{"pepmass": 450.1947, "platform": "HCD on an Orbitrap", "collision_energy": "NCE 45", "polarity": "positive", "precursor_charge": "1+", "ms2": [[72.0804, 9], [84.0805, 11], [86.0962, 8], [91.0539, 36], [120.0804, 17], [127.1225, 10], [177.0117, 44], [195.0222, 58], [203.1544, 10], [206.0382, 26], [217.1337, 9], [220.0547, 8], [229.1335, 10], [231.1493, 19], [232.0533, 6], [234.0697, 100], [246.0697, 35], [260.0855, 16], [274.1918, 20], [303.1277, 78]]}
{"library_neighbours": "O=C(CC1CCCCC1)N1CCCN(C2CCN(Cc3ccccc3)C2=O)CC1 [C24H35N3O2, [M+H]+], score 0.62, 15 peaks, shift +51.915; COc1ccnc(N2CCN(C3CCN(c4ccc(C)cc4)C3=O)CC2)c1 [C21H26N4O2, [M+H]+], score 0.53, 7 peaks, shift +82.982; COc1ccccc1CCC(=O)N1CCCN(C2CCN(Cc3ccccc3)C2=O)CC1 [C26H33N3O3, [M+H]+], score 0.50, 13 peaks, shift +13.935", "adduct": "[M+H]+", "neutral_mass": "449.1885", "candidate_formulas": "C13H29F2N7O6S (+1.4 ppm), C24H27N5O2S (-2.5 ppm), C24H32FNO2S2 (+3.5 ppm); 82 CHNOPSFCl formulas within 5 ppm", "formula": "C24H27N5O2S", "diagnostic_ions": "91.0539 = benzyl/tropylium", "smiles": "O=C(c1cc(-c2cccs2)[nH]n1)N1CCCN(C2CCN(Cc3ccccc3)C2=O)CC1", "name": "1-BENZYL-3-{4-[3-(THIOPHEN-2-YL)-1H-PYRAZOLE-5-CARBONYL]-1,4-DIAZEPAN-1-YL}PYRROLIDIN-2-ONE"}
